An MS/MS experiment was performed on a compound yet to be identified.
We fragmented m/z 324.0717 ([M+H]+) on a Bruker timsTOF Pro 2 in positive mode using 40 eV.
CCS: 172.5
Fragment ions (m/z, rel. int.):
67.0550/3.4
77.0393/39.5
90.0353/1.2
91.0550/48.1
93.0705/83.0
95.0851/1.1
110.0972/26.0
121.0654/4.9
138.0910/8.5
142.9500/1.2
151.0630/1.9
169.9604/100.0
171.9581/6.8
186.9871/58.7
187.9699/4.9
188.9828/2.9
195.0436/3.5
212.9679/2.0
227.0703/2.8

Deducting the [M+H]+ adduct from the precursor gives 324.0717 - 1.0073 = 323.0644 Da.
Allowing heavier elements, C14H18BrN3O fits at +3.4 ppm (RDBE 7).
Diagnostic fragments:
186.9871 C6H8BrN2+, loss of C8H11NO
169.9604 C6H5BrN+, loss of C8H14N2O
138.0910 C8H12NO+, loss of C6H7BrN2
110.0972 C7H12N+, loss of C7H7BrN2O
93.0705 C7H9+, loss of C7H10BrN3O
91.0550 C7H7+, loss of C7H12BrN3O
77.0393 C6H5+, loss of C8H14BrN3O
Cleavage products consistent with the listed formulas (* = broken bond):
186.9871 *NCc1ccc(Br)cn1
169.9604 *Cc1ccc(Br)cn1
138.0910 *C(=O)C1CC2CC(N)C2C1
110.0972 *C1CC2CC(N)C2C1
Confirmed: NC1CC2CC(C(=O)NCc3ccc(Br)cn3)CC12 (C14H18BrN3O).
